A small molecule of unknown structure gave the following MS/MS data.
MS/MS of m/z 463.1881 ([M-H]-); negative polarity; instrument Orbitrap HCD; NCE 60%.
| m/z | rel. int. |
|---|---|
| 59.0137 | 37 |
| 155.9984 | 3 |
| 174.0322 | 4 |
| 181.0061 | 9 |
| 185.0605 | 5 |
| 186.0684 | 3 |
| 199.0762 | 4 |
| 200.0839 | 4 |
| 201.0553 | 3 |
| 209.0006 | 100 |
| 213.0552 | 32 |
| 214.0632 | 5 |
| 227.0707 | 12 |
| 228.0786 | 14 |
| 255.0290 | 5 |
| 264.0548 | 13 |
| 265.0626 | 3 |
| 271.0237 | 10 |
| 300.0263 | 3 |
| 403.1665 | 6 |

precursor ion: C25H32ClO6-
formula: C25H33ClO6
rdbe: 9
smiles: O(C(C)=O)C(CC1(C)C(C)CCC(=O)C1C)C(C)=CCc1c(O)c(Cl)c(C)c(C=O)c1O
